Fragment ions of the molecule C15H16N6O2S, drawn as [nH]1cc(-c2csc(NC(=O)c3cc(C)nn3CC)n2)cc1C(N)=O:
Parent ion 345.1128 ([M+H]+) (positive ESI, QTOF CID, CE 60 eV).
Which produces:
83.0607 215
109.0404 999
122.0066 176
137.0718 93
162.0126 156
162.9968 140
190.0076 188
218.0017 130
